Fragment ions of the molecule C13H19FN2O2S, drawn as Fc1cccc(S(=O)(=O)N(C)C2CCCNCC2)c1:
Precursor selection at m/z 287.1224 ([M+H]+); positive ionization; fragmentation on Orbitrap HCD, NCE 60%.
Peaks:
s (above 30% of base peak): 44.049 [C2H6N+], 98.096 [C6H12N+]
m (5-30%): 56.049 [C3H6N+], 69.070 [C5H9+]
w (below 5%): 42.034 [C2H4N+], 55.054 [C4H7+], 70.065 [C4H8N+], 81.070 [C6H9+]
